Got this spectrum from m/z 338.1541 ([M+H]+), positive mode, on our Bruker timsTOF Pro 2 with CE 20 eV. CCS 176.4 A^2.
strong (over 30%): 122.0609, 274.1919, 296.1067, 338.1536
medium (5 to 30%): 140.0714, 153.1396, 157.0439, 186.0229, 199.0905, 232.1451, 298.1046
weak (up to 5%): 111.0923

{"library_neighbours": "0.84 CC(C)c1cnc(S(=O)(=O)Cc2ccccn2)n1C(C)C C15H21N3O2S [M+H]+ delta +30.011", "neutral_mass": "337.1460", "formula": "C16H23N3O3S", "precursor_ion": "C16H24N3O3S+", "neutral_losses": "C3H6 (propene) to 296.1067", "smiles": "COc1cccc(CS(=O)(=O)c2ncc(C(C)C)n2C(C)C)n1"}
